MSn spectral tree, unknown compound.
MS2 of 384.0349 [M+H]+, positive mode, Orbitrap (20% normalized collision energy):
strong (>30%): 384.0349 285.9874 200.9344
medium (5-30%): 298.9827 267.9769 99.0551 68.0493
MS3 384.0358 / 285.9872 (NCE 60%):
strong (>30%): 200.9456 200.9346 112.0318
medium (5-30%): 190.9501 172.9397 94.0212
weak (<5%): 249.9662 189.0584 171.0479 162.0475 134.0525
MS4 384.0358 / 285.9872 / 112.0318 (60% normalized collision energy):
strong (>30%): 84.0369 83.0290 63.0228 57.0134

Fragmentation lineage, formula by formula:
C15H16BrFN3O3+, minus C4H6N2O gives C11H10BrFNO2+
FORMULA	C15H15BrFN3O3
SMILES	CCc1nnc(C2CC(O)CN2C(=O)c2cc(F)cc(Br)c2)o1
